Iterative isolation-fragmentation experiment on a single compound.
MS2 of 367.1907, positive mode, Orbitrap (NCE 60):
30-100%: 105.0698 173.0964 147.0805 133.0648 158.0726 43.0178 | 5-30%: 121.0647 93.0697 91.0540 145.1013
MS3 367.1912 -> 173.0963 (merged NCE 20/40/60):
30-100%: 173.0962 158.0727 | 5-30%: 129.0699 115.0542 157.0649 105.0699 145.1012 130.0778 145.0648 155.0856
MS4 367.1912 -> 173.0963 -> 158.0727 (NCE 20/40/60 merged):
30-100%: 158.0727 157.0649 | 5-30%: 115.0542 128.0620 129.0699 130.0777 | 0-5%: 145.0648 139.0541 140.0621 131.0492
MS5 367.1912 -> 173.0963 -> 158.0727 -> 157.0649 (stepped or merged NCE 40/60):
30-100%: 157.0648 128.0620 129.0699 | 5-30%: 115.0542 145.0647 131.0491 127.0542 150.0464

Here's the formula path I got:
C23H27O4+ -(C11H14O3)-> C12H13O+ -(CH3)-> C11H10O+ -(H)-> C11H9O+
Question: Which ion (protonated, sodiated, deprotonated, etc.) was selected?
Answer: [M+H]+
Question: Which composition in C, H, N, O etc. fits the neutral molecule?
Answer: C23H26O4
Question: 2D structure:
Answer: CC(=O)OCC(=O)C1=CCC2C3CCC4=CC(=O)C=CC4(C)C3=CCC12C
